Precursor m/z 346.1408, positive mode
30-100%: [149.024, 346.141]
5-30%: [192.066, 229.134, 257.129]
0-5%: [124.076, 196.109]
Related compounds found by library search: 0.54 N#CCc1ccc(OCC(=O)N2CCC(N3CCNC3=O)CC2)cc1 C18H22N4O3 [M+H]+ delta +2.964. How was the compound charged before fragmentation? [M+H]+. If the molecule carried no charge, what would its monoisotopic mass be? 345.1325. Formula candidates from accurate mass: C9H21ClFN7O4 (+2.2 ppm), C17H19N3O5 (+3.1 ppm), C17H19F4NO2 (-4.8 ppm), C10H19F4N7S (-6.8 ppm), C20H21F2NS (-8.0 ppm); 61 CHNOPSFCl formulas within 10 ppm. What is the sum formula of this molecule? C17H19N3O5. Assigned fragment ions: 192.066 C10H10NO3+; 149.024 C8H5O3+. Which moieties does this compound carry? amide; benzene ring; morpholine. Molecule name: 4-(1,3-dioxaindane-4-carbonyl)-2-[5-(propan-2-yl)-1,3,4-oxadiazol-2-yl]morpholine. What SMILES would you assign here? CC(C)c1nnc(C2CN(C(=O)c3cccc4c3OCO4)CCO2)o1. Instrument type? Bruker timsTOF Pro 2. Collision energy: 20 eV. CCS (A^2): 179.3.
